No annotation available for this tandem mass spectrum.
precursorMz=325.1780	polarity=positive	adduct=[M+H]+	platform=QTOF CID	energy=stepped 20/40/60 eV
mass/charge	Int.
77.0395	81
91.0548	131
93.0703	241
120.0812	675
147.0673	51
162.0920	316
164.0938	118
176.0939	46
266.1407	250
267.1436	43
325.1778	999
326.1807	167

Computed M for [M+H]+: 325.1780 - 1.0073 = 324.1707
Tolerance 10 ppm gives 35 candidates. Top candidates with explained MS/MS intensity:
C14H21FN6O2 -0.9 ppm, 78%
C17H20N6O +2.7 ppm, 86%
C16H24N2O5 +6.8 ppm, 76%
Going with C17H20N6O here - most fragments fit it, +2.7 ppm off, RDBE 11.
Reading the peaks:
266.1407 C15H16N5+, loss of C2H5NO
176.0939 C8H10N5+, loss of C9H11NO
164.0938 C7H10N5+, loss of C10H11NO
162.0920 C10H12NO+, loss of C7H9N5
147.0673 C7H7N4+, loss of C10H14N2O
120.0812 C8H10N+, loss of C9H11N5O
93.0703 C7H9+, loss of C10H12N6O
91.0548 C7H7+, loss of C10H14N6O; benzyl/tropylium
77.0395 C6H5+, loss of C11H16N6O; phenyl
Thus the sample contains N-[(4-{[(9-ethyl-9H-purin-6-yl)amino]methyl}phenyl)methyl]acetamide (C17H20N6O), drawn as CCn1cnc2c(NCc3ccc(CNC(C)=O)cc3)ncnc21.
